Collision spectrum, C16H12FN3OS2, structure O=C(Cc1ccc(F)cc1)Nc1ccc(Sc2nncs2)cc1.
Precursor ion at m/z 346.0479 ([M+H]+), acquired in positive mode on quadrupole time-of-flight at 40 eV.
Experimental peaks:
strong (>30%): 93.058 109.045 124.022
medium (5-30%): 150.025 177.036 210.016
weak (<5%): 80.050 119.037
CCS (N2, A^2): 186.3
